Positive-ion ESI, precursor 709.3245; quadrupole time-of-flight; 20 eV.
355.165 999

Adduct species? [2M+H]+
State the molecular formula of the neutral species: C20H22N2O4
For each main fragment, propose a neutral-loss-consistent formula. 355.165 C20H23N2O4+
